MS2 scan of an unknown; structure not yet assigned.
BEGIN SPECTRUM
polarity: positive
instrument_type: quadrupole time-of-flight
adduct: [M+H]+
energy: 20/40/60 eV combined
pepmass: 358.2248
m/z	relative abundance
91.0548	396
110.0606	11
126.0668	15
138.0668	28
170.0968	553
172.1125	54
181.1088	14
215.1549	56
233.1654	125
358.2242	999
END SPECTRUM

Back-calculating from [M+H]+, 358.2248 - 1.0073 yields a neutral mass of 357.2175 Da.
Note: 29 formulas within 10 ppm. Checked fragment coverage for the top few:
C10H29FN9O2P +2.6 ppm, 99%
C19H27N5O2 +2.9 ppm, 100%
C24H27N3 -8.3 ppm, 85%
C12H32N5O5P +9.6 ppm, 50%
Given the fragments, C19H27N5O2 is the most plausible formula (+2.9 ppm; RDBE 9).
Fragment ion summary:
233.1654 C14H21N2O+, loss of C5H7N3O
215.1549 C14H19N2+, loss of C5H9N3O2
172.1125 C12H14N+, loss of C7H14N4O2
170.0968 C12H12N+, loss of C7H16N4O2
91.0548 C7H7+, loss of C12H21N5O2; benzyl/tropylium
Suggested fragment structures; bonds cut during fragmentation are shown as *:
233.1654 *CN(C)CC1(O)CCN(Cc2ccccc2)C1
215.1549 *CN(C)CC1(*)CCN(Cc2ccccc2)C1
172.1125 *CC1(*)CCN(Cc2ccccc2)C1
170.0968 *CC1(*)CCN(Cc2ccccc2)C1
Identified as CN(Cc1nnc2n1CCOC2)CC1(O)CCN(Cc2ccccc2)C1 (molecular formula C19H27N5O2).
